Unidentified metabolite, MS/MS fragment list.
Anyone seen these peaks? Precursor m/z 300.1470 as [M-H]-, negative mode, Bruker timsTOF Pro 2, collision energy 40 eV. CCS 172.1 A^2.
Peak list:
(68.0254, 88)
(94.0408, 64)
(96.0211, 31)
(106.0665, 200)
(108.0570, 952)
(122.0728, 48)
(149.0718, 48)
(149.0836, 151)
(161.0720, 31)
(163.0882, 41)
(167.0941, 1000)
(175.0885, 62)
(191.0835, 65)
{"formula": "C15H19N5O2", "smiles": "C(NC(=O)c1[nH]ccc1C1CC1)C1CCC(c2ncn[nH]2)O1", "name": "3-cyclopropyl-N-{[(2R,5S)-5-(1H-1,2,4-triazol-5-yl)oxolan-2-yl]methyl}-1H-pyrrole-2-carboxamide"}
